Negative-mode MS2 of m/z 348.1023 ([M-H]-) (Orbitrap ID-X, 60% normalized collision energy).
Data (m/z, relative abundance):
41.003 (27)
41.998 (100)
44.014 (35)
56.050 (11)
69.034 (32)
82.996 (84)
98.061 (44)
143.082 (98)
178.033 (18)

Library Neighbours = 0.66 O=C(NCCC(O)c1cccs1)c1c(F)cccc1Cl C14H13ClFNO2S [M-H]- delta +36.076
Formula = C16H19N3O4S
Fragments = 143.082 C6H11N2O2-, 82.996 C4H3S-, 41.998 CNO-
Groups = amide, alcohol, piperidine, thiophene
Smiles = Cc1oc(-c2cccs2)nc1CC(=O)N1CCC(O)(C(N)=O)CC1
